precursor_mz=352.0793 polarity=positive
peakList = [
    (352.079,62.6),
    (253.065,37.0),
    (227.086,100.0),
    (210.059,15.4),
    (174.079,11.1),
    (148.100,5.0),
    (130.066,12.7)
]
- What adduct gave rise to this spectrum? [M+H]+
- What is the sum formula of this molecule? C15H17N3O3S2
- What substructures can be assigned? aniline nitrogen; sulfonamide; urea; benzene ring; thiophene
- Inferred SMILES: c1cc(NC(=O)N2CCc3c(cccc3NS(C)(=O)=O)C2)cs1
- Instrument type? Bruker timsTOF Pro 2
- Which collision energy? 20 eV
- Collision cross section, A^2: 181.9
